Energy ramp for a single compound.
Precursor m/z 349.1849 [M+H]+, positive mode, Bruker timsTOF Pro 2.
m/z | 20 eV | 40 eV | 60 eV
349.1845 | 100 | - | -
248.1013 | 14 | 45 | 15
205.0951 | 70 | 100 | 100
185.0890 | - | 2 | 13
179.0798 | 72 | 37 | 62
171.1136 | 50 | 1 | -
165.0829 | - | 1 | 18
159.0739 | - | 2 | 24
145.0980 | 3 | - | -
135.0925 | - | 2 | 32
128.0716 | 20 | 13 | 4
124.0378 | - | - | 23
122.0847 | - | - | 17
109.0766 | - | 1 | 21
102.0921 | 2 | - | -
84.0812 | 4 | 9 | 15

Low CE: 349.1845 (C15H24F3N4O2+) most intense. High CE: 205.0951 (C9H12F3N2+) most intense.
FRAGMENTS	248.1013 C10H13F3N3O+; 205.0951 C9H12F3N2+; 185.0890 C9H11F2N2+; 179.0798 C7H10F3N2+; 171.1136 C8H15N2O2+; 128.0716 C6H10NO2+; 84.0812 C5H10N+
FORMULA	C15H23F3N4O2
SMILES	C(C)(NC(=O)N1CCCC(O)C1)c1c(C)nn(CC(F)(F)F)c1C
